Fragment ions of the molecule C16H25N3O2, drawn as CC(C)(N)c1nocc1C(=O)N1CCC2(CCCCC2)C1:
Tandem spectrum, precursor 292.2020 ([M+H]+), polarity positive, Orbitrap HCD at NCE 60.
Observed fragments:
strong (>30%): 68.0127 96.0076
medium (5-30%): 58.0649 67.0539 81.0695 136.0390 138.1274 140.1430
weak (<5%): 79.0538 95.0851 98.0232 189.1381
